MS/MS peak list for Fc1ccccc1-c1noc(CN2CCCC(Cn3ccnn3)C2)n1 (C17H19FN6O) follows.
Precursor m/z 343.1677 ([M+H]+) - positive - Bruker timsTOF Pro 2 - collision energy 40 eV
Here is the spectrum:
82.066(23%); 96.081(7%); 97.076(12%); 98.097(2%); 108.081(6%); 110.097(10%); 111.104(6%); 123.093(6%); 136.087(4%); 149.052(9%); 151.124(7%); 179.130(100%)
